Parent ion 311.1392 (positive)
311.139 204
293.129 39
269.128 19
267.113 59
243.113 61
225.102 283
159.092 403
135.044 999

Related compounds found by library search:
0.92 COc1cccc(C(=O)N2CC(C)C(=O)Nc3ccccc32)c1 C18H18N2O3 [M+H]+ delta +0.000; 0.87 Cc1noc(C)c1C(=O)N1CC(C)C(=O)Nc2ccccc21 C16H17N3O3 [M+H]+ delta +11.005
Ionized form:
[M+H]+
Formulas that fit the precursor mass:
C18H18N2O3 (+0.6 ppm), C8H16F2N8O3 (+1.9 ppm), C14H22F3O2P (+3.1 ppm); 21 CHNOPSFCl formulas within 5 ppm
Give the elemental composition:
C18H18N2O3
The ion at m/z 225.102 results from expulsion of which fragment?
C4H6O2
Structural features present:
amide, lactam, methoxy, benzene ring
Suggested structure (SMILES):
COc1cccc(C(=O)N2c3ccccc3NC(=O)CC2C)c1
Compound:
5-(3-methoxybenzoyl)-4-methyl-1,3,4,5-tetrahydro-2H-1,5-benzodiazepin-2-one
Instrument:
Orbitrap ID-X
CE:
NCE 15
